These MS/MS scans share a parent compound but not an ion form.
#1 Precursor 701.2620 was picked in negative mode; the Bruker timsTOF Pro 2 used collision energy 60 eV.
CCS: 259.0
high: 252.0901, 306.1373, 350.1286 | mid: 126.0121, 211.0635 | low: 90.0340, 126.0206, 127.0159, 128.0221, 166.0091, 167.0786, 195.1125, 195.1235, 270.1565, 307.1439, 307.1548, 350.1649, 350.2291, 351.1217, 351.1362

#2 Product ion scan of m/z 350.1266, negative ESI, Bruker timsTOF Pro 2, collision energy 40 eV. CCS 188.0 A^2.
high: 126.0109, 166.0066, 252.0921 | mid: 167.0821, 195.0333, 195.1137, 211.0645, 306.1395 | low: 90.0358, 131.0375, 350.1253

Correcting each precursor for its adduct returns 351.1346 from 701.2620 as [2M-H]-, 351.1339 from 350.1266 as [M-H]-.
Deduce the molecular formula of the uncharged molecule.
C17H22ClN3O3
What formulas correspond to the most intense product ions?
from the [2M-H]- precursor, 350.1286 C17H21ClN3O3-, 306.1373 C16H21ClN3O-, 252.0901 C12H15ClN3O-, 211.0635 C10H12ClN2O-, 126.0121 C6H5ClN-
Molecular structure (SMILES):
O=C(CN1CCN(C(C(=O)O)C2CC2)CC1)Nc1ccccc1Cl
So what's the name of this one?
2-(4-{[(2-chlorophenyl)carbamoyl]methyl}piperazin-1-yl)-2-cyclopropylacetic acid
